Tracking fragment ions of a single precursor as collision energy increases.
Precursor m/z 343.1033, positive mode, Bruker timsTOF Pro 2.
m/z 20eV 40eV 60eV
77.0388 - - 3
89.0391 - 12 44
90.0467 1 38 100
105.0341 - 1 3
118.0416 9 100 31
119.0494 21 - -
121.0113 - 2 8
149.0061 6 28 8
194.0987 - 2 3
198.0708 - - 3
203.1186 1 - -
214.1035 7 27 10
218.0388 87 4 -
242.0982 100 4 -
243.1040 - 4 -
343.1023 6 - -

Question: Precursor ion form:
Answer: [M+H]+
Question: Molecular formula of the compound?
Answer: C17H15FN4OS
Question: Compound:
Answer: N-(2-fluoro-4-methylphenyl)-4-[(4H-1,2,4-triazol-3-ylsulfanyl)methyl]benzamide
Question: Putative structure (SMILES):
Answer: Cc1ccc(NC(=O)c2ccc(CSc3nnc[nH]3)cc2)c(F)c1
